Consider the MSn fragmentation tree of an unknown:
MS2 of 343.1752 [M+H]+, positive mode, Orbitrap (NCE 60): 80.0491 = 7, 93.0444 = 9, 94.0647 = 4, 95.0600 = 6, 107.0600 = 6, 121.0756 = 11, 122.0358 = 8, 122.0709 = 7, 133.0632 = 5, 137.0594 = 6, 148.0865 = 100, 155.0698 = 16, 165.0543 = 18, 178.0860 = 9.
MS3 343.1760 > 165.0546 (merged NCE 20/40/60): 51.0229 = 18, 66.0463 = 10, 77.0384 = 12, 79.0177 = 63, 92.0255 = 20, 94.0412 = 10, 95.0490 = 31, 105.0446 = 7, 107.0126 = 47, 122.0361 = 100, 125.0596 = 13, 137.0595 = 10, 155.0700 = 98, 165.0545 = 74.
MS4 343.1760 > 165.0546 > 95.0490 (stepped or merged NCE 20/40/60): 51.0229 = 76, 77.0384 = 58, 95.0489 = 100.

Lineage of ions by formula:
C18H23N4O3+ -(C9H14N4)-> C9H9O3+ -(C3H2O2)-> C6H7O+
Q: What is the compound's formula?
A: C18H22N4O3
Q: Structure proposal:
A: COc1cc(OC)cc(C(=O)N(C)C2CN(c3ccc(C)nn3)C2)c1
Q: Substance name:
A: 3,5-dimethoxy-N-methyl-N-[1-(6-methylpyridazin-3-yl)azetidin-3-yl]benzamide
